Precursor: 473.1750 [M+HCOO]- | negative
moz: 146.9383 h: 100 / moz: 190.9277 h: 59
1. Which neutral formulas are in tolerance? C17H27F3N2O7 (-0.6 ppm), C21H22F2N6O2 (-1.0 ppm), C16H25F5N6S (-3.2 ppm), C13H29N6O8P (-3.9 ppm), C26H27F3S (-4.1 ppm); 88 CHNOPSFCl formulas within 5 ppm
2. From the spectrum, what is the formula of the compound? C21H22F2N6O2
3. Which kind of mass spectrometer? Orbitrap ID-X
4. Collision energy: 30% (normalized)
